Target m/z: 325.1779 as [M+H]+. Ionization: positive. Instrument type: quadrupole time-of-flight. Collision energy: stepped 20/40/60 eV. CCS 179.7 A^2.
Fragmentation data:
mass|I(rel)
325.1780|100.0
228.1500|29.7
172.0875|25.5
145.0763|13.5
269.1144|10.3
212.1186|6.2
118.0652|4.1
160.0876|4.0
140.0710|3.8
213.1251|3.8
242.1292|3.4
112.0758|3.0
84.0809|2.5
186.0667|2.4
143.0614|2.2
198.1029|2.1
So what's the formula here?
C17H20N6O
2D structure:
CC(C)(C)c1cc(NC(=O)Cn2cncn2)n(-c2ccccc2)n1
